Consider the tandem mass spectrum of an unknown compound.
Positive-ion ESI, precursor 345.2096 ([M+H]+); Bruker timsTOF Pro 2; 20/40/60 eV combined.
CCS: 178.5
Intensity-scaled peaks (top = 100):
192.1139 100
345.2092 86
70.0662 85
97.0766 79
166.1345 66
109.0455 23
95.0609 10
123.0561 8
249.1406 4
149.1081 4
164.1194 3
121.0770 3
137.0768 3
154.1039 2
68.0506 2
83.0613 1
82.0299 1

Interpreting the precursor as [M+H]+ gives M = 345.2096 - 1.0073, i.e. 344.2023 Da.
30 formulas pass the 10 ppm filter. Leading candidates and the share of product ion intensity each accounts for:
C16H26F2N4O2 -0.2 ppm, 99%
C19H25FN4O +3.1 ppm, 99%
C16H29FN4OS -6.6 ppm, 99%
C12H22F2N10 +7.6 ppm, 98%
C14H28N6O2S +8.4 ppm, 93%
Fragment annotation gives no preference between C19H25FN4O and C16H26F2N4O2; C19H25FN4O is the formula (+3.1 ppm, RDBE 9).
Diagnostic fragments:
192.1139 C10H14N3O+, loss of C9H12FN
109.0455 C7H6F+, loss of C12H20N4O; fluorobenzyl
97.0766 C5H9N2+, loss of C14H17FN2O
95.0609 C5H7N2+, loss of C14H19FN2O
70.0662 C4H8N+, loss of C15H18FN3O; pyrrolinium (proline/pyrrolidine immonium)
Explained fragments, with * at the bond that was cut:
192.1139 *C(=O)N1CCCC1Cc1ccnn1C
109.0455 *Cc1ccccc1F
97.0766 *Cc1ccnn1C
95.0609 *Cc1ccnn1C
Annotation: CC(Cc1ccccc1F)NC(=O)N1CCCC1Cc1ccnn1C, C19H25FN4O
